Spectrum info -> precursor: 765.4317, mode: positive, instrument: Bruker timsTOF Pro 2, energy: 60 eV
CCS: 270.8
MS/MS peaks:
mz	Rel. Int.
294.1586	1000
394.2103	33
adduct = [2M+Na]+
formula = C21H29N3O3
rdbe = 9
smiles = CCCn1cc(C(=O)N2CCN(C(=O)OC(C)(C)C)CC2)c2ccccc21
